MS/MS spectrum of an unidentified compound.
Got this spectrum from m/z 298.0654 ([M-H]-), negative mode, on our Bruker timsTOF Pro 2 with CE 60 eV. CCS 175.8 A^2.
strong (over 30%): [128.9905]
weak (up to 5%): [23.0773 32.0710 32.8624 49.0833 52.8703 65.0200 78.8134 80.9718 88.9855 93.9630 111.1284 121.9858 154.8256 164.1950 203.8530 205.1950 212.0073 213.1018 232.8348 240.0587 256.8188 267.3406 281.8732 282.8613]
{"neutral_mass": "299.0724", "fragments": "240.0587 C12H12ClFNO-; 128.9905 C6H3ClF-", "formula": "C14H15ClFNO3", "smiles": "CC(CN(C(=O)c1cc(Cl)ccc1F)C1CC1)C(=O)O"}
